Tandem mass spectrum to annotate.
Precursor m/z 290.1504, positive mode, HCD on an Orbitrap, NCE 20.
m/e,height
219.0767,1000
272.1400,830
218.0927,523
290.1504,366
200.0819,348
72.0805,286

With [M+H]+ as the ion type, we get M = 290.1504 - 1.0073 = 289.1431.
A 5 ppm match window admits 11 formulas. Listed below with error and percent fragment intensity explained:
C7H21ClFN7O2 +0.7 ppm, 100%
C15H19N3O3 +1.7 ppm, 100%
C10H20ClN7O +4.6 ppm, 100%
Tie-break: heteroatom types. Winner C15H19N3O3 (+1.7 ppm, RDBE 8); runner-up C10H20ClN7O needs more element kinds.
Peak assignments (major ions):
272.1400 C15H18N3O2+, loss of water (H2O)
218.0927 C11H12N3O2+, loss of C4H8O
200.0819 C11H10N3O+, loss of C4H10O2
72.0805 C4H10N+, loss of C11H10N2O3
The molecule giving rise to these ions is N(C(=O)c1nn(CC)c2ccccc2c1=O)C(C)(C)CO (C15H19N3O3).
